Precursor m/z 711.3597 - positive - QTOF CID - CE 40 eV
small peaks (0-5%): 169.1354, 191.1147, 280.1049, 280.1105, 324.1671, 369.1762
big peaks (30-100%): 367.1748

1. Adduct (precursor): [2M+Na]+
2. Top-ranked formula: C18H24N4O3
3. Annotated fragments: 367.1748 C18H24N4NaO3+
4. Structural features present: amide; alcohol; benzene ring; piperidine
5. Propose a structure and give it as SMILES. Cc1ccc(-c2noc(N3CCCC(O)(CC(=O)N(C)C)C3)n2)cc1
